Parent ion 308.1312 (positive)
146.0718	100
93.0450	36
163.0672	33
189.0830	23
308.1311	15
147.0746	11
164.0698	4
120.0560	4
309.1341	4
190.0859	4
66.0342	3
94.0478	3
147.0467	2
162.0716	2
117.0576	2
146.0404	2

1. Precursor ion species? [M+H]+
2. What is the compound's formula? C17H14FN5
3. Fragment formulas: 189.0830 C11H10FN2+, 163.0672 C9H8FN2+, 146.0718 C8H8N3+
4. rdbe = 13
5. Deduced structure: CC(Nc1ccnc2cc(F)ccc12)c1nnc2ccccn12
6. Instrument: Bruker timsTOF Pro 2
7. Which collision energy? 20/40/60 eV combined
8. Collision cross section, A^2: 173.3
